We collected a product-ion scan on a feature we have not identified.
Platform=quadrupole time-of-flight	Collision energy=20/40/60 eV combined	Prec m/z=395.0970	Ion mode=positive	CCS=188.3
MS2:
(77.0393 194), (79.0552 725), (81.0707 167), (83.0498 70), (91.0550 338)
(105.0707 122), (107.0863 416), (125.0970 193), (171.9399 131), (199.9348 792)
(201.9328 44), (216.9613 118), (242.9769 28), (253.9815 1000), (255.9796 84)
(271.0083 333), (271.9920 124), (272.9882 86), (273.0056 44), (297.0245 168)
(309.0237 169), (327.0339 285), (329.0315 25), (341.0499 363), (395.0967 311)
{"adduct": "[M+H]+", "neutral_mass": "394.0892", "precursor_ion": "C18H24BrN2O3+", "formula": "C18H23BrN2O3", "rdbe": "8", "groups": "amide, pyridine, aryl bromide", "smiles": "O=C(NC1CCOC(C2CC2)C1)c1cc(Br)cnc1OCC1CC1"}
